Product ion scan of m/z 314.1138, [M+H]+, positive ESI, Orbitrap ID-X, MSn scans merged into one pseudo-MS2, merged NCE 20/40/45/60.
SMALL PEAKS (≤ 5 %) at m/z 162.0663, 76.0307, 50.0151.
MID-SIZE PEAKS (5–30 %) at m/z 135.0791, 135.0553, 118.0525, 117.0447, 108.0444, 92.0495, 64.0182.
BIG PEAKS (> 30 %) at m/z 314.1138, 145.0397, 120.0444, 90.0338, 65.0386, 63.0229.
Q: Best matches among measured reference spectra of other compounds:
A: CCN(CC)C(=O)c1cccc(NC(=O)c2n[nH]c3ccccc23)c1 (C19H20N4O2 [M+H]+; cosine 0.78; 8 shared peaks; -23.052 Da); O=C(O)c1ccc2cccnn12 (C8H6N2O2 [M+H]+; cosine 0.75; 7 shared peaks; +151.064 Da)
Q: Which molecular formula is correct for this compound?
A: C16H15N3O4
Q: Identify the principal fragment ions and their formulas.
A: 145.0397 C8H5N2O+, 65.0386 C5H5+, 63.0229 C5H3+
Q: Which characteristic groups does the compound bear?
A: carboxylic acid; ester; guanidine; benzene ring
Q: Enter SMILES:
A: NC(N)=Nc1ccc(C(=O)Oc2ccc(CC(=O)O)cc2)cc1
